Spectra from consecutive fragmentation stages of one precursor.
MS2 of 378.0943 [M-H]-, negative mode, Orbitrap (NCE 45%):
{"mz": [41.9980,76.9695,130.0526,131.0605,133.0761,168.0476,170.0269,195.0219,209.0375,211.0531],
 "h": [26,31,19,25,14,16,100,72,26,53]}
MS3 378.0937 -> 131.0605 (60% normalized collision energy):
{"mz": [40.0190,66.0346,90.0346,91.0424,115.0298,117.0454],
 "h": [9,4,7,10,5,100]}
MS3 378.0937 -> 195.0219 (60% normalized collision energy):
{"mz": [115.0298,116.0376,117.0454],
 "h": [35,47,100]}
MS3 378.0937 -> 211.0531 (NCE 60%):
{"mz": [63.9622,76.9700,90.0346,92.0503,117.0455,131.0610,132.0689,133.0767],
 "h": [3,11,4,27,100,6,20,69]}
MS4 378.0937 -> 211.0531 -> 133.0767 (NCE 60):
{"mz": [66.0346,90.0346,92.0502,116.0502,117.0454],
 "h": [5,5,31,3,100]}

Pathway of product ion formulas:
C17H20N3O3S2- -(C9H13NO3S2)-> C8H7N2-
C17H20N3O3S2- -(C9H13NOS)-> C8H7N2O2S-
C17H20N3O3S2- -(C8H9NOS)-> C9H11N2O2S- -(CH2O2S)-> C8H9N2-
formula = C17H21N3O3S2
smiles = CCCc1cc(C(=O)NN=C(C)c2ccc(NS(C)(=O)=O)cc2)cs1
